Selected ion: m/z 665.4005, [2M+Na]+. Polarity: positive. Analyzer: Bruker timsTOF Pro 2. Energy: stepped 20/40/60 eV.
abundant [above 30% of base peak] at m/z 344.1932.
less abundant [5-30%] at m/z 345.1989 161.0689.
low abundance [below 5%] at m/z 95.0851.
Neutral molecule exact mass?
321.2052
What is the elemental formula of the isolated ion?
C34H54N6NaO6+
Note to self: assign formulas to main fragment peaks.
161.0689 C7H10N2NaO+
Which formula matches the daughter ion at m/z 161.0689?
C7H10N2NaO+
Determine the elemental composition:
C17H27N3O3
Determine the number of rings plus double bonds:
6
Structural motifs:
methoxy; urea; pyridine
Identify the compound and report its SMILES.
COc1ccc(C)nc1NC(=O)NCC1CC(C)(C)OC1(C)C
